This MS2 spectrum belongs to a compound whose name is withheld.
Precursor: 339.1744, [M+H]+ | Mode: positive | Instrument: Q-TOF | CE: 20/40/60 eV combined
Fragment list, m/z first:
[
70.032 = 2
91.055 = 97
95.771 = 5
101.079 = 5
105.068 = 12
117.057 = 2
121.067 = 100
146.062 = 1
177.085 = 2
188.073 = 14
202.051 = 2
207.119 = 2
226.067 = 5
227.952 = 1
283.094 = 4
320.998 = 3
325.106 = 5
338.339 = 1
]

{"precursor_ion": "C17H27N2O3S+", "diagnostic_ions": "91.055 = benzyl/tropylium", "formula": "C17H26N2O3S", "rdbe": "6", "smiles": "COc1ccccc1CN(C1CC1)S(=O)(=O)N1CCCCCC1", "name": "N-cyclopropyl-N-[(2-methoxyphenyl)methyl]azepane-1-sulfonamide"}
